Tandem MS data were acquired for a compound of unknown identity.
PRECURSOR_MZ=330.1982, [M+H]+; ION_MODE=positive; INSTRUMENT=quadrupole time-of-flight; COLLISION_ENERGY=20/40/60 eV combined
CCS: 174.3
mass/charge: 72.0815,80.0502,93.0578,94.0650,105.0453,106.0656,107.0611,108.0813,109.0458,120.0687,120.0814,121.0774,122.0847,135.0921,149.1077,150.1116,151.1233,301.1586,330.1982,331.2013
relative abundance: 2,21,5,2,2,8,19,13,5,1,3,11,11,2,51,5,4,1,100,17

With [M+H]+ as the ion type, we get M = 330.1982 - 1.0073 = 329.1909.
Accurate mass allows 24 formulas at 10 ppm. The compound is C19H24FN3O (+1.8 ppm, 9 rings plus double bonds).
Main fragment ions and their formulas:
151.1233 C9H15N2+, loss of C10H10FNO
149.1077 C9H13N2+, loss of C10H12FNO
109.0458 C7H6F+, loss of C12H19N3O; fluorobenzyl
108.0813 C7H10N+, loss of C12H15FN2O
106.0656 C7H8N+, loss of C12H17FN2O
93.0578 C6H7N+, loss of C13H18FN2O
These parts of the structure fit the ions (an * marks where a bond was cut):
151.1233 *N(C)C(CC)c1ccncc1
149.1077 *N(C)C(CC)c1ccncc1
109.0458 *Cc1ccc(F)cc1
108.0813 *CC(*)c1ccncc1
The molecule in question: 3-[1-(4-fluorophenyl)propan-2-yl]-1-methyl-1-[1-(pyridin-4-yl)propyl]urea (C19H24FN3O), SMILES CCC(c1ccncc1)N(C)C(=O)NC(C)Cc1ccc(F)cc1.
